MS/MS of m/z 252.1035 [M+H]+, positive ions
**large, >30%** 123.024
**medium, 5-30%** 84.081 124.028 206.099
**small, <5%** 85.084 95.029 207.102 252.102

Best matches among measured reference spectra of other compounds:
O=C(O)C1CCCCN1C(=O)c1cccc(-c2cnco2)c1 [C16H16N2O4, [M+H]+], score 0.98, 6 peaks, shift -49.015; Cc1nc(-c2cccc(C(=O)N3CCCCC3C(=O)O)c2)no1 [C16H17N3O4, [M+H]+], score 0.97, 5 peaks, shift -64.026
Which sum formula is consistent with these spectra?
C13H14FNO3
Which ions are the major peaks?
206.099 C12H13FNO+, 123.024 C7H4FO+, 84.081 C5H10N+
What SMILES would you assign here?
O=C(O)C1CCCCN1C(=O)c1ccc(F)cc1
MS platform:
Bruker timsTOF Pro 2
Collision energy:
20 eV
CCS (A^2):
151.3
